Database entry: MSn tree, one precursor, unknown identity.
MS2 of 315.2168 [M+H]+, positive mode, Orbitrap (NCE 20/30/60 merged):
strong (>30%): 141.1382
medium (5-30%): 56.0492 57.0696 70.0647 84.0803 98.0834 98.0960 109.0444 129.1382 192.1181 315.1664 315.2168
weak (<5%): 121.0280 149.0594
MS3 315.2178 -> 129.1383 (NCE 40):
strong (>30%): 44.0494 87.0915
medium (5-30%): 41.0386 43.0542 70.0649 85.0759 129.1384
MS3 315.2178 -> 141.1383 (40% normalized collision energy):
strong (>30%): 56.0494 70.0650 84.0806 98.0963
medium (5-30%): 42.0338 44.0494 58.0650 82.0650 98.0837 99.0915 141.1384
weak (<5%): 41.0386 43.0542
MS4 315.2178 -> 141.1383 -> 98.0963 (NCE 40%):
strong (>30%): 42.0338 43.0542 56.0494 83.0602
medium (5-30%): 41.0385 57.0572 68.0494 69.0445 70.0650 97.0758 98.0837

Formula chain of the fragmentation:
C18H27N4O+ -(C11H10N2O)-> C7H17N2+
C18H27N4O+ -(C10H10N2O)-> C8H17N2+ -(C2H5N)-> C6H12N+
Formula: C18H26N4O
Smiles: c1(-c2ccc(C)cc2)noc(CCN2CCN(C(C)C)CC2)n1
Name: 1-{2-[3-(4-methylphenyl)-1,2,4-oxadiazol-5-yl]ethyl}-4-(propan-2-yl)piperazine
